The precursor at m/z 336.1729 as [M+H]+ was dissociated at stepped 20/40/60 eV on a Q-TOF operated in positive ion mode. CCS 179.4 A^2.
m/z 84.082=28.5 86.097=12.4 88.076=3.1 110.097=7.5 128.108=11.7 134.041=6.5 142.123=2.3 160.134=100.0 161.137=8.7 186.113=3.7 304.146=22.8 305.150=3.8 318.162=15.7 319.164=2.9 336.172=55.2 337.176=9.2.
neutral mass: 335.1645
formula: C17H22FN3O3
precursor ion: C17H23FN3O3+
smiles: COCC1CN(C(=O)NCc2ccc(C#N)c(F)c2)CC(C)(C)O1
